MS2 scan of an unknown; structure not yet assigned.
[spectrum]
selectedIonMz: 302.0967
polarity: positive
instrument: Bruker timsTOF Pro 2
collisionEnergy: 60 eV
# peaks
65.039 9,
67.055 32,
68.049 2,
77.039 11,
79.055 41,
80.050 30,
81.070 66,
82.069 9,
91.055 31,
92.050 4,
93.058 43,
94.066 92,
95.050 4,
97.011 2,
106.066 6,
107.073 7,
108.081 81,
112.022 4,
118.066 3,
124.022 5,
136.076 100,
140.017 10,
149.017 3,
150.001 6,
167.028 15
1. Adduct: [M+H]+
2. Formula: C15H15N3O2S
3. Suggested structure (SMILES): Cc1csc2c(=O)n(Cc3nc4c(o3)CCCC4)cnc12
